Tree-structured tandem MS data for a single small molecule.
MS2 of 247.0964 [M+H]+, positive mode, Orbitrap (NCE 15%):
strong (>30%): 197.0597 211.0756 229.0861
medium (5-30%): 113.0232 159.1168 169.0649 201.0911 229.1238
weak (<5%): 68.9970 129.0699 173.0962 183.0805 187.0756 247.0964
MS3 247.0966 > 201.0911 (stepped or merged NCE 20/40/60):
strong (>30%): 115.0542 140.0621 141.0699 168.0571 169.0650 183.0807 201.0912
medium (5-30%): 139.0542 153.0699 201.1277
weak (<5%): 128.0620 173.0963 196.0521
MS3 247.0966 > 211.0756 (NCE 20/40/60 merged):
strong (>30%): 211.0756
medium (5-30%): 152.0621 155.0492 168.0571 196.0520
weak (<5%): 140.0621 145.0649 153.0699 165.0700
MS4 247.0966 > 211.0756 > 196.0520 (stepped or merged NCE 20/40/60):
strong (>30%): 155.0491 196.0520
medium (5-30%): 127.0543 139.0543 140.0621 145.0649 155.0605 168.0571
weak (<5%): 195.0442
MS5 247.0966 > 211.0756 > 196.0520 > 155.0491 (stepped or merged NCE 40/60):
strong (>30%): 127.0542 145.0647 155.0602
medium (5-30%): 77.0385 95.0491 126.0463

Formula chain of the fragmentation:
C14H15O4+ -(CH2O2)-> C13H13O2+
C14H15O4+ -(H4O2)-> C14H11O2+ -(CH3)-> C13H8O2+ -(C2HO)-> C11H7O+
Formula: C14H14O4
Smiles: COC1=CC(=O)OC(C=Cc2ccccc2)C1O
